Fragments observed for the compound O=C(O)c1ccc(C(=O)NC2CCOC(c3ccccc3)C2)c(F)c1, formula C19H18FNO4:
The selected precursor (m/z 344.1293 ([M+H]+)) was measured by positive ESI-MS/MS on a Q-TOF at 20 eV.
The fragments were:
91.0548 : 2 / 117.0703 : 100 = C9H9+ / 131.0862 : 15 / 143.0858 : 25 = C11H11+ / 161.0967 : 12 / 167.0141 : 24 = C8H4FO3+ / 184.0406 : 3 = C8H7FNO3+ / 202.0179 : 8 / 210.0561 : 19 = C10H9FNO3+ / 219.0426 : 11 / 222.0557 : 18 = C11H9FNO3+ / 240.0672 : 60 = C11H11FNO4+ / 344.1270 : 7 = C19H19FNO4+
